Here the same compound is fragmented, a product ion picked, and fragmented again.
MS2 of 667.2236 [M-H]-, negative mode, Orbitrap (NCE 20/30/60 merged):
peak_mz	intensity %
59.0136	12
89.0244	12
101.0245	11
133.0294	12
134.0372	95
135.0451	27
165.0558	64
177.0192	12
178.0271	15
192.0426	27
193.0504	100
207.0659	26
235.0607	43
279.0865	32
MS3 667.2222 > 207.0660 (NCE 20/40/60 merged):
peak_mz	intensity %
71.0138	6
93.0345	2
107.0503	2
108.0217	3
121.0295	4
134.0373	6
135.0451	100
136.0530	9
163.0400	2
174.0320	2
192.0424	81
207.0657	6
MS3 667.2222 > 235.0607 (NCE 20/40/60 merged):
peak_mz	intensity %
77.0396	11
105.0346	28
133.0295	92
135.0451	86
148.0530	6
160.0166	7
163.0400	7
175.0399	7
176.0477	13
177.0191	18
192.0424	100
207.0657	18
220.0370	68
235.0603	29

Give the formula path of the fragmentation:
C31H39O16- -(C20H28O12)-> C11H11O4-
C31H39O16- -(C19H28O11)-> C12H11O5-
formula	C31H40O16
class	Prenol lipids / Terpene glycosides
smiles	COc1ccc(C=CC(=O)OC2C(C)OC(OC3C=C(CO)C4C(OC5OC(CO)C(O)C(O)C5O)OC=CC34)C(O)C2O)cc1O
name	Scropheanoside I
